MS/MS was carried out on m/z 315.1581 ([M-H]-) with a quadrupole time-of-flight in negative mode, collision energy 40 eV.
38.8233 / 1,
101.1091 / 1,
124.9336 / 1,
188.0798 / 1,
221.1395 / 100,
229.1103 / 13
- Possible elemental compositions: C15H20N6O2 (+1.9 ppm), C20H22F2O (+4.8 ppm), C17H29ClOS (+8.3 ppm); 32 CHNOPSFCl formulas within 10 ppm
- Which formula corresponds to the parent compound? C15H20N6O2
- Key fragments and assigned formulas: 229.1103 C12H13N4O-; 221.1395 C11H17N4O-
- Fragment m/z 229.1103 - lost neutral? C3H6N2O
- Translate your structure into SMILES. COCc1n[nH]c(C2CN(C(=O)c3cn[nH]c3)CC2C2CC2)n1
